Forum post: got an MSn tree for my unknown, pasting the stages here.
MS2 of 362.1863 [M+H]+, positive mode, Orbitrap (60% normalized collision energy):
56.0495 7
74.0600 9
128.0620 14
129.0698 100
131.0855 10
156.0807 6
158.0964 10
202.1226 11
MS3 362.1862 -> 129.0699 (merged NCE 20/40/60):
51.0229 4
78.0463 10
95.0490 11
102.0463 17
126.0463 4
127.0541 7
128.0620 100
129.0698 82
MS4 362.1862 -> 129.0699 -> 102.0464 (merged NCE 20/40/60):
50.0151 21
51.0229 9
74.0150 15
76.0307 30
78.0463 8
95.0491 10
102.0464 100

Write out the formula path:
C22H24N3O2+ -(C12H15N3O2)-> C10H9+ -(C2H3)-> C8H6+
Formula	C22H23N3O2
Smiles	Cc1ccccc1-c1noc(CN2CCOC3(CCc4ccccc43)C2)n1
Name	4'-{[3-(2-methylphenyl)-1,2,4-oxadiazol-5-yl]methyl}-2,3-dihydrospiro[indene-1,2'-morpholine]
